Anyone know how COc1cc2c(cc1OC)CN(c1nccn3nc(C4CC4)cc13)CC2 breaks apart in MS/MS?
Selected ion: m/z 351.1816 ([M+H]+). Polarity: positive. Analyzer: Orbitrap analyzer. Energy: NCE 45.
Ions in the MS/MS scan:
STRONG: 146.0725	177.0910	187.0978 | MEDIUM: 117.0698	121.0647	145.0647	147.0803	150.0675	162.0675	165.0910	174.0901	351.1814 | WEAK: 133.0647	149.0961	173.0823	199.0979
